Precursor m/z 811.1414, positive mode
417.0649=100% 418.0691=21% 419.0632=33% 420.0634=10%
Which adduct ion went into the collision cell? [2M+Na]+. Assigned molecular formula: C18H19ClN2O4S. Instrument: Bruker timsTOF Pro 2. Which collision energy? 20 eV. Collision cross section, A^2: 255.4.
